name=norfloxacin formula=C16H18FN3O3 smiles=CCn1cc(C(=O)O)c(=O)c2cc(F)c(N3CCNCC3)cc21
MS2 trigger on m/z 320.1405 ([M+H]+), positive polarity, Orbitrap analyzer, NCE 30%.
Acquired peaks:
large	276.1513 [C15H19FN3O+]; 233.1090 [C13H14FN2O+]
medium	256.1449 [C15H18N3O+]; 320.1411 [C16H19FN3O3+]; 219.0934 [C12H12FN2O+]
small	274.1358 [C15H17FN3O+]; 44.0496 [C2H6N+]; 70.0651 [C4H8N+]; 205.0778 [C11H10FN2O+]; 228.1137 [C13H14N3O+]; 227.1059; 207.0930 [C11H12FN2O+]; 58.0652 [C3H8N+]
